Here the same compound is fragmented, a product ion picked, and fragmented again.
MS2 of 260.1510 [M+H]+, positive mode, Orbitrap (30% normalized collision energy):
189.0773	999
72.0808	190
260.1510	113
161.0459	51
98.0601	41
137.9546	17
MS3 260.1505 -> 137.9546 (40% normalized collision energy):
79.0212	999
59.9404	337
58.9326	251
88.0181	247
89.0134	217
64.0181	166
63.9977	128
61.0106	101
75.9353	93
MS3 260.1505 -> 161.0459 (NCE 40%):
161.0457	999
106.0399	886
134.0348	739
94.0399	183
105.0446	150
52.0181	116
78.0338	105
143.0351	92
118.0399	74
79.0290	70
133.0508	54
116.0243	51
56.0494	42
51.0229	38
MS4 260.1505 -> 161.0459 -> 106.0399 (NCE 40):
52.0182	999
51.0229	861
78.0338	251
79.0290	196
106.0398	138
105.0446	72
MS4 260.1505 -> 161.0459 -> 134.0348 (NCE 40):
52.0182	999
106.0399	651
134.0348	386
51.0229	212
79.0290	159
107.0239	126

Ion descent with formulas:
C13H18N5O+ -(C6H13N)-> C7H5N4O+ -(C2HNO)-> C5H4N3+
C13H18N5O+ -(C6H13N)-> C7H5N4O+ -(CHN)-> C6H4N3O+
Formula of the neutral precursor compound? C13H17N5O
SMILES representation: CCn1cc(-c2[nH]ncc2C(=O)N2CCCC2)cn1
